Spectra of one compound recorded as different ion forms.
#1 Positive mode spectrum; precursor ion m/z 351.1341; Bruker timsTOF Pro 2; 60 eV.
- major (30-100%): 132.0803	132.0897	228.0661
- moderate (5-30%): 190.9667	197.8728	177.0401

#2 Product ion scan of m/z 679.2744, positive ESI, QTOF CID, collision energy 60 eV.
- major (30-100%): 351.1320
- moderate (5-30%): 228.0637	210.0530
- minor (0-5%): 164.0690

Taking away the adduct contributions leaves 328.1449 from 351.1341 as [M+Na]+, 328.1426 from 679.2744 as [2M+Na]+.
Formula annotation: C18H20N2O4. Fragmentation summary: from the [2M+Na]+ precursor, 351.1320 C18H20N2NaO4+, 228.0637 C11H11NNaO3+, 210.0530 C11H9NNaO2+, 164.0690 C7H11NNaO2+. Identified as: 7-[2-(2-oxo-1,2,3,4-tetrahydroquinolin-1-yl)acetyl]-7-azabicyclo[2.2.1]heptane-2-carboxylic acid. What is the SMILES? O=C(O)C1CC2CCC1N2C(=O)CN1C(=O)CCc2ccccc21.
